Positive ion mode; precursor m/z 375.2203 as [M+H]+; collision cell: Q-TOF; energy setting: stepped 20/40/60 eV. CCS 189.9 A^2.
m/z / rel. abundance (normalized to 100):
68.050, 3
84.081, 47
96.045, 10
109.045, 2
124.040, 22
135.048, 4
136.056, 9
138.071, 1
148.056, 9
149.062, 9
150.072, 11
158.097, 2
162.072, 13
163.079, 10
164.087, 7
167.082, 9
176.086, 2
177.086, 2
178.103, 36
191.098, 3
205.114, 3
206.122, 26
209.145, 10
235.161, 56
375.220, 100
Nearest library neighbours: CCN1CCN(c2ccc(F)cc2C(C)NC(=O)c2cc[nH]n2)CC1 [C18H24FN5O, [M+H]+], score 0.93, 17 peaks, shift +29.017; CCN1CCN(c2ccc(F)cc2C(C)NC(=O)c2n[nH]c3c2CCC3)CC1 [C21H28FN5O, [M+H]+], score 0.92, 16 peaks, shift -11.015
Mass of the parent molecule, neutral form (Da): 374.2118
Write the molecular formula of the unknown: C20H27FN4O2
Identify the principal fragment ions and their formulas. 235.161 C14H20FN2+, 206.122 C12H15FN2+, 178.103 C11H13FN+, 124.040 C6H6NO2+, 84.081 C5H10N+
Which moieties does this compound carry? amide, tertiary amine, aniline nitrogen, benzene ring, piperazine, aryl fluoride
Putative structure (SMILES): CCN1CCN(c2ccc(F)cc2C(C)NC(=O)c2oc(C)nc2C)CC1
